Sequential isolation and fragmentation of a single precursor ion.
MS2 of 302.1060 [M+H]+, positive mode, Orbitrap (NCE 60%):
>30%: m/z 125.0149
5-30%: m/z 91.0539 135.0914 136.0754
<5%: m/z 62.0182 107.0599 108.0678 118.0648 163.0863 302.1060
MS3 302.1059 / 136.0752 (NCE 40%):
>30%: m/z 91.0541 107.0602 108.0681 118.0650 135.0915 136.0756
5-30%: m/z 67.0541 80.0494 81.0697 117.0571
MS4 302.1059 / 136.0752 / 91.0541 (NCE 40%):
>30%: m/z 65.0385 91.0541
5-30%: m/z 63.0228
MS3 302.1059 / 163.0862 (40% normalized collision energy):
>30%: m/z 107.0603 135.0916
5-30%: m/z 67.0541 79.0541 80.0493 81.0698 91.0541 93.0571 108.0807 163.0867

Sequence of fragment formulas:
C16H17ClN3O+, minus C8H7ClN2 gives C8H10NO+, minus CH3NO gives C7H7+
C16H17ClN3O+, minus C7H6ClN gives C9H11N2O+
FORMULA: C16H16ClN3O
SMILES: O=C(NCc1ccccc1Cl)c1cc2c(nn1)CCCC2
NAME: N-[(2-Chlorophenyl)methyl]-5,6,7,8-tetrahydrocinnoline-3-carboxamide
